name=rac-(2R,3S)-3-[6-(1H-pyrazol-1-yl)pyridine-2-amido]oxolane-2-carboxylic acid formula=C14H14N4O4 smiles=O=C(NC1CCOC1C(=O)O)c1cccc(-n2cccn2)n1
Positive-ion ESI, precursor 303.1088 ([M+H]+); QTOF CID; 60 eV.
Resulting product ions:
| m/e | Abundance [%] | ion |
| --- | --- | --- |
| 90.0343 | 24 | C6H4N+ |
| 117.0456 | 100 | C7H5N2+ |
| 143.0487 | 9 |  |
| 144.0570 | 58 | C8H6N3+ |
